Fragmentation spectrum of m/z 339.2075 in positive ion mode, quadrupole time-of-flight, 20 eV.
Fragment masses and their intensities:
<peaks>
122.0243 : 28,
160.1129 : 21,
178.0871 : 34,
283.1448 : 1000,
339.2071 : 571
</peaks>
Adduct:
[M+H]+
Determine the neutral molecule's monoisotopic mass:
338.1994
Formula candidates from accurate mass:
C21H26N2O2 (+2.4 ppm), C14H31FN4S2 (+8.3 ppm), C19H25F3N2 (+9.6 ppm); 30 CHNOPSFCl formulas within 10 ppm
Give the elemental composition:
C21H26N2O2
Determine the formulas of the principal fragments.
283.1448 C17H19N2O2+, 178.0871 C10H12NO2+
Losses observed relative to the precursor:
C4H8 (butene) to 283.1448
Putative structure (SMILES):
CC(C)COc1ccc(C(=O)N2CCC(c3ccccc3)C2C)cn1
